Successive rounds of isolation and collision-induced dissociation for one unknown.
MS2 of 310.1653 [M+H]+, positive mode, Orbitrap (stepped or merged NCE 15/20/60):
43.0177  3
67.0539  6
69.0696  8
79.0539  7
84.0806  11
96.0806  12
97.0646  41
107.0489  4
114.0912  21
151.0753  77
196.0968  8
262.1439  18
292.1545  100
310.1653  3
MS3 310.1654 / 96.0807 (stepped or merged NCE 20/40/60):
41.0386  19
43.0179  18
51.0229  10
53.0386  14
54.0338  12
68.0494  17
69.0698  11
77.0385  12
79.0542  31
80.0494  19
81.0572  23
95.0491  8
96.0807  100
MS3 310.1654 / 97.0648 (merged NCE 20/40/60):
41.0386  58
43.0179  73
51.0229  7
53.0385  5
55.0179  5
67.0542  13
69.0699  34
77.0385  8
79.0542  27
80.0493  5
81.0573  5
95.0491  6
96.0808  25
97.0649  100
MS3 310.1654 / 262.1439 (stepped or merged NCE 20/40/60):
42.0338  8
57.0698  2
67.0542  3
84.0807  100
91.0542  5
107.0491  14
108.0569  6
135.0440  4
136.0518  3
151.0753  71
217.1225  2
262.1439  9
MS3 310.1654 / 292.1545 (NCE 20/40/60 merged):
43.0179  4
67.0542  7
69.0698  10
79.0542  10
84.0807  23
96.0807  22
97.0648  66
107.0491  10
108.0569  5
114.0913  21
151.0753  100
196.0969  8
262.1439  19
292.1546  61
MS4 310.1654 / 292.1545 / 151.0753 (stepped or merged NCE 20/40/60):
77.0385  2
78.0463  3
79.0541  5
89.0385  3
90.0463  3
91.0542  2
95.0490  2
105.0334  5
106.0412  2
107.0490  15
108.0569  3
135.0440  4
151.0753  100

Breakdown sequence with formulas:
C16H24NO5+, minus C10H14O5 gives C6H10N+
C16H24NO5+, minus C10H15NO4 gives C6H9O+
C16H24NO5+, minus CH4O2 gives C15H20NO3+
C16H24NO5+, minus H2O gives C16H22NO4+, minus C7H11NO2 gives C9H11O2+
Formula: C16H23NO5
Smiles: OC1(CNC(=O)Cc2ccc(OC)c(OC)c2)CCOCC1
